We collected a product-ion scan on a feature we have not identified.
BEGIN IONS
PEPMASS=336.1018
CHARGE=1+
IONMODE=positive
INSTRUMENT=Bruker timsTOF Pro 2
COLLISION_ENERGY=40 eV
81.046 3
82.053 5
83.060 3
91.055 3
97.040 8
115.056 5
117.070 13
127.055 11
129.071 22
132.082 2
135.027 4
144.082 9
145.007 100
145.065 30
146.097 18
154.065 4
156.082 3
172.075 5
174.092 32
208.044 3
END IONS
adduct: [M+H]+
neutral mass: 335.0940
precursor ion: C15H18N3O4S+
fragments: 174.092 C11H12NO+; 145.065 C10H9O+; 145.007 C4H5N2O2S+
formula: C15H17N3O4S
rdbe: 9
groups: carboxylic acid; sulfonamide; benzene ring; pyrrolidine; pyrazole
smiles: Cc1[nH]ncc1S(=O)(=O)N1CC(C(=O)O)C(c2ccccc2)C1
